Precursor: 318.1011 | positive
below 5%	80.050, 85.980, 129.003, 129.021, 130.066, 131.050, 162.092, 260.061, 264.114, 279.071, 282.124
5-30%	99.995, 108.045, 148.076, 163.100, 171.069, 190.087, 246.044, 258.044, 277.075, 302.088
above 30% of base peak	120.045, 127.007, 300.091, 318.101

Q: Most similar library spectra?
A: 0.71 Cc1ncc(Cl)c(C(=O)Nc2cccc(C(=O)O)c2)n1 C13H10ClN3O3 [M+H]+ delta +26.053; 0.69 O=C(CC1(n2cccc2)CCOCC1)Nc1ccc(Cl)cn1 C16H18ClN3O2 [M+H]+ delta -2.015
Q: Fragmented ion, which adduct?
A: [M+H]+
Q: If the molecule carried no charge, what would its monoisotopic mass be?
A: 317.0931
Q: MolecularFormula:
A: C16H16ClN3O2
Q: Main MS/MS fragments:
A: 300.091 C16H15ClN3O+, 258.044 C13H9ClN3O+, 246.044 C12H9ClN3O+, 190.087 C11H12NO2+, 148.076 C9H10NO+, 127.007 C5H4ClN2+, 120.045 C7H6NO+, 108.045 C6H6NO+
Q: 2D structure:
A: Cc1ncc(Cl)c(C(=O)N2CC(C)(C)Oc3ccccc32)n1
Q: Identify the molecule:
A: 4-(5-chloro-2-methylpyrimidine-4-carbonyl)-2,2-dimethyl-3,4-dihydro-2H-1,4-benzoxazine
Q: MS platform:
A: Bruker timsTOF Pro 2
Q: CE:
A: stepped 20/40/60 eV
Q: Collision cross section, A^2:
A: 167.9
